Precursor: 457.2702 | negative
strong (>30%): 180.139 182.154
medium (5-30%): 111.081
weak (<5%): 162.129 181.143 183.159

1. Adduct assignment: [M+HCOO]-
2. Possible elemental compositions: C23H38F2N2S (-0.9 ppm), C25H36N2O3 (-1.4 ppm), C23H35F3N2O (+4.5 ppm), C15H37FN8O2S (-5.9 ppm); 47 CHNOPSFCl formulas within 10 ppm
3. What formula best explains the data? C25H36N2O3
4. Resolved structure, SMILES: CC1CCC(O)C(C2CCCN2C(=O)C(=O)NC2CCCC(c3ccccc3)C2)C1
5. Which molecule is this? 2-[2-(2-hydroxy-5-methylcyclohexyl)pyrrolidin-1-yl]-2-oxo-N-(3-phenylcyclohexyl)acetamide
6. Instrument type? Bruker timsTOF Pro 2
7. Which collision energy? 60 eV
8. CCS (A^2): 215.3
